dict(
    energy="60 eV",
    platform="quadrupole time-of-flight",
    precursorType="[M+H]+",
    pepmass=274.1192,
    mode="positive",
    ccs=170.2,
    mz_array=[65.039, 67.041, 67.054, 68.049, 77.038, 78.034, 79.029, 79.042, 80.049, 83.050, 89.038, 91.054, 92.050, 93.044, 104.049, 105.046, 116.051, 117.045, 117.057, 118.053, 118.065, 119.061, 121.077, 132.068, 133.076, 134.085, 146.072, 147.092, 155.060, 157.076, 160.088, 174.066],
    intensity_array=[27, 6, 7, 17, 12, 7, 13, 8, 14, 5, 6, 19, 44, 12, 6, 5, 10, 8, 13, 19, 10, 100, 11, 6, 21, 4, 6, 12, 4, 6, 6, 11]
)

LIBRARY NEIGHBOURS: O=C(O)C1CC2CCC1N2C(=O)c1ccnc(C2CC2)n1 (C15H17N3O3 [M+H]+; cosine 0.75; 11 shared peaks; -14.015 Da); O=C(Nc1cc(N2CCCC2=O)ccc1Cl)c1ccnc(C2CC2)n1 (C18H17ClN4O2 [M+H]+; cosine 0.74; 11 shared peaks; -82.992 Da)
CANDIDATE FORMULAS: C9H18F3N3OS (-1.3 ppm), C14H15N3O3 (+2.1 ppm), C12H20NO4P (-3.9 ppm), C11H19ClF3NO (+4.4 ppm), C10H21ClFNO4 (-8.8 ppm); 24 CHNOPSFCl formulas within 10 ppm
FORMULA: C14H15N3O3
FRAGMENTS: 119.061 C7H7N2+, 92.050 C6H6N+, 65.039 C5H5+
RDBE: 9
SMILES: O=C(NC1CC2(C(=O)O)CC12)c1ccnc(C2CC2)n1
NAME: rac-(1R,3S,4S)-3-(2-cyclopropylpyrimidine-4-amido)bicyclo[2.1.0]pentane-1-carboxylic acid
